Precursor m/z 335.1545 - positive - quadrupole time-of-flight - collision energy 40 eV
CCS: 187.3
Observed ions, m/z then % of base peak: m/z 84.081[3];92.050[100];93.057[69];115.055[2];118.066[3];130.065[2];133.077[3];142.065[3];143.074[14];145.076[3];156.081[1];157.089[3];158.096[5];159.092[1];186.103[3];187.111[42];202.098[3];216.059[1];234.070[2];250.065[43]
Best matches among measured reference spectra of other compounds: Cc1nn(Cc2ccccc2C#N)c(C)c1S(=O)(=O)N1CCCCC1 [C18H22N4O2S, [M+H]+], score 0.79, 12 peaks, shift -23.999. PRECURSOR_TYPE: [M+H]+. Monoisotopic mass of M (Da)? 334.1463. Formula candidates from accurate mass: C16H22N4O2S (+2.6 ppm), C13H21ClF2N6 (-3.6 ppm), C14H24FN2O4P (+4.3 ppm), C23H23Cl (-4.8 ppm); 55 CHNOPSFCl formulas within 10 ppm. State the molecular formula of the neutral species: C16H22N4O2S. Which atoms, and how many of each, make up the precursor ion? C16H23N4O2S+. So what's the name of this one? N-cyclopropyl-N-ethyl-3,5-dimethyl-1-[(pyridin-3-yl)methyl]-1H-pyrazole-4-sulfonamide. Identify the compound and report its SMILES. CCN(C1CC1)S(=O)(=O)c1c(C)nn(Cc2cccnc2)c1C.
